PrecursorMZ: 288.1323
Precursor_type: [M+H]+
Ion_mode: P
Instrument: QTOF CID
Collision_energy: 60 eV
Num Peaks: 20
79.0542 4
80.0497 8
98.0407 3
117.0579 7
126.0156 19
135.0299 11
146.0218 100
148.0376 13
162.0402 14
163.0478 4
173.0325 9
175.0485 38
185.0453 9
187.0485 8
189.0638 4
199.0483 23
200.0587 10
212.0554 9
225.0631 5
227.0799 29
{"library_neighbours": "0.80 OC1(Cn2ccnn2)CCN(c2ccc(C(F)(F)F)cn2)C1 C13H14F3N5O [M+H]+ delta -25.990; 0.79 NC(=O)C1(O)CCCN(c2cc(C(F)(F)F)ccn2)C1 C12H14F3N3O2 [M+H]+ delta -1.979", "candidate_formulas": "C13H16F3N3O (+1.7 ppm), C11H21N5S2 (+4.1 ppm), C10H23ClFN3OS (+5.5 ppm), C7H19ClFN7O2 (-7.9 ppm), C8H17N9OS (-9.2 ppm); 25 CHNOPSFCl formulas within 10 ppm", "formula": "C13H16F3N3O", "fragments": "227.0799 C11H10F3N2+; 212.0554 C10H7F3N2+; 199.0483 C9H6F3N2+; 185.0453 C9H6F3N+; 175.0485 C7H6F3N2+; 162.0402 C6H5F3N2+; 148.0376 C6H5F3N+; 146.0218 C6H3F3N+", "smiles": "NC(=O)CC1CCN(c2cc(C(F)(F)F)ccn2)CC1"}
